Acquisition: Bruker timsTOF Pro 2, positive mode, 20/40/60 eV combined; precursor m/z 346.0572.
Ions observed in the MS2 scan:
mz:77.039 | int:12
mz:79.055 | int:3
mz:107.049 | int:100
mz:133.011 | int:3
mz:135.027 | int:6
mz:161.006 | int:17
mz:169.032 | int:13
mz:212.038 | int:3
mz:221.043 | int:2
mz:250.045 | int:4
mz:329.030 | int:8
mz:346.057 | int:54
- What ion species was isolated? [M+H]+
- Neutral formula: C17H15NO3S2
- Best-matching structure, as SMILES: CS(=O)(=O)c1ccc(CNC(=O)c2csc3ccccc23)cc1
